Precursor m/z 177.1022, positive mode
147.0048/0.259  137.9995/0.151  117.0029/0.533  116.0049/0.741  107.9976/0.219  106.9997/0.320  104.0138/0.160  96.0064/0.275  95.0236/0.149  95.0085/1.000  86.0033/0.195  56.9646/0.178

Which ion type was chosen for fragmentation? [M+H-H2O]+. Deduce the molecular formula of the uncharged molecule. C10H14N2O2. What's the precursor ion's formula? C10H13N2O+. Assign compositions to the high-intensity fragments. 95.0236 C4H3N2O+. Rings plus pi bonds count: 5. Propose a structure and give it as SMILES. O=C(O)c1ccn(C2CCCCC2)n1. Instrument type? Orbitrap ID-X. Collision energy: stepped or merged NCE 15/20/60.
